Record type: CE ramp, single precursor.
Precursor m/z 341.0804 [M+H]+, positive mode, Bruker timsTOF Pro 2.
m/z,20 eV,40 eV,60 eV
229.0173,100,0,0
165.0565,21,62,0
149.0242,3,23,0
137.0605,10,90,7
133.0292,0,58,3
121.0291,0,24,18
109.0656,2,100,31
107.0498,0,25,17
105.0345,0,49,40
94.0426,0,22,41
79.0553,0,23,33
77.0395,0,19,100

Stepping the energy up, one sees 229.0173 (C9H9O5S+) lose its lead to 77.0395 (C6H5+).
1. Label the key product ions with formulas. 229.0173 C9H9O5S+, 149.0242 C8H5O3+, 137.0605 C8H9O2+, 133.0292 C8H5O2+, 121.0291 C7H5O2+, 109.0656 C7H9O+, 107.0498 C7H7O+, 105.0345 C7H5O+
2. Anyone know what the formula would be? C14H16N2O6S
3. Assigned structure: CCc1oncc1NS(=O)(=O)c1ccc(OC)c(CC(=O)O)c1
